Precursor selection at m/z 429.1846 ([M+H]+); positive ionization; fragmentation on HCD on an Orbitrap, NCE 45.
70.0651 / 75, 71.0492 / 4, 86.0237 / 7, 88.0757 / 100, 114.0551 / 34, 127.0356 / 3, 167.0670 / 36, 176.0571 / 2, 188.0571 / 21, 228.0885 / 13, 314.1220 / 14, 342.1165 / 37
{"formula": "C21H22F2N6O2", "fragments": "342.1165 C17H14F2N5O+; 314.1220 C16H14F2N5+; 228.0885 C11H10N5O+; 188.0571 C8H6N5O+; 167.0670 C10H9F2+; 114.0551 C5H8NO2+; 88.0757 C4H10NO+; 70.0651 C4H8N+", "class": "Pyrrolidines / Phenylpyrrolidines", "name": "Larotrectinib", "smiles": "O=C(Nc1cnn2ccc(N3CCCC3c3cc(F)ccc3F)nc12)N1CCC(O)C1"}
